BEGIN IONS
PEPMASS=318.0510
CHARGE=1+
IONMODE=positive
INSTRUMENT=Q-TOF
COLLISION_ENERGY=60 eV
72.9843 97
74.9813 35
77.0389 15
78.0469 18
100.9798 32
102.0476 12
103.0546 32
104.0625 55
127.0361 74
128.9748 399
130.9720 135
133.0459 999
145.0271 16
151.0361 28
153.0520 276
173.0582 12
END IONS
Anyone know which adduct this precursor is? [M+H]+. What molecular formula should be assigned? C14H11ClF3NO2. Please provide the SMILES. c1cc(C(F)(F)F)ccc1C(C)NC(=O)c1ccc(Cl)o1.
